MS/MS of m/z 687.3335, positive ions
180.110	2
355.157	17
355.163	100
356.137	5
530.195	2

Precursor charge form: [2M+Na]+. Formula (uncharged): C16H23F3N2O2. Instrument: Bruker timsTOF Pro 2. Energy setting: 40 eV. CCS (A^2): 250.3.
